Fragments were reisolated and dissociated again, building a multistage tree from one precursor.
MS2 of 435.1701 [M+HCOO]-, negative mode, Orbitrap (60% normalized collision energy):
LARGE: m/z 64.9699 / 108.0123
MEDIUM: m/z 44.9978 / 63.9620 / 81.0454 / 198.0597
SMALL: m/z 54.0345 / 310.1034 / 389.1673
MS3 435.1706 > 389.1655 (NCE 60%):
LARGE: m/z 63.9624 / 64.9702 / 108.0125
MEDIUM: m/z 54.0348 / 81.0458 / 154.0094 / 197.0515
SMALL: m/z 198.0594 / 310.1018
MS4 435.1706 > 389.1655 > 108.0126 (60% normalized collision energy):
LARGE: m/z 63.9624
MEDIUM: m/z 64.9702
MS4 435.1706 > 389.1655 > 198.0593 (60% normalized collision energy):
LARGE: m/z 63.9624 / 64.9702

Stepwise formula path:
C20H27N4O5S- -(CH2O2)-> C19H25N4O3S- -(C17H19N3O)-> C2H6NO2S-
C20H27N4O5S- -(CH2O2)-> C19H25N4O3S- -(C10H13N3O)-> C9H12NO2S-
Q: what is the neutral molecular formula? C19H26N4O3S
SMILES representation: CCNS(=O)(=O)c1ccc(C)c(C(=O)N2CCCCC2c2ccnn2C)c1
